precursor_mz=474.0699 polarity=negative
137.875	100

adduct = [M+Cl]-
formula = C21H22BrN5O
instrument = Orbitrap ID-X
collision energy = NCE 60
